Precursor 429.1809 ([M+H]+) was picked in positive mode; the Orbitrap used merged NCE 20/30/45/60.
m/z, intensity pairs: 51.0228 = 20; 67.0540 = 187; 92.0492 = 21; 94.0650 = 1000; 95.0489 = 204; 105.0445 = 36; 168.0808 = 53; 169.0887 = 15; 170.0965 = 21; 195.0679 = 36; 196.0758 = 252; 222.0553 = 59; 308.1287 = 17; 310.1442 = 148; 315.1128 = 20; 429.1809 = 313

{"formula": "C26H24N2O4", "smiles": "O=C(Nc1ccccc1)Nc1ccc(-c2ccc(C(=O)C3CCCC3C(=O)O)cc2)cc1"}
